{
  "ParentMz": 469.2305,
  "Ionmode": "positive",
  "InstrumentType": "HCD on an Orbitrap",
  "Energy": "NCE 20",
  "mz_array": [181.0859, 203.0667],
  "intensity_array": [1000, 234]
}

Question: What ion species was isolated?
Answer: [M+H]+
Question: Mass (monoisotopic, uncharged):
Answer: 468.2224
Question: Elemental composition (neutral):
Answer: C27H30F2N2O3
Question: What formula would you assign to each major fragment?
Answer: 203.0667 C13H9F2+, 181.0859 C10H13O3+
Question: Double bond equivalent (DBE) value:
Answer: 13
Question: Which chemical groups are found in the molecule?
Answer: methoxy, tertiary amine, benzene ring, piperazine, aryl fluoride
Question: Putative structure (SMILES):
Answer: COc1ccc(CN2CCN(C(c3ccc(F)cc3)c3ccc(F)cc3)CC2)c(OC)c1OC
Question: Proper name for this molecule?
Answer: lomerizine
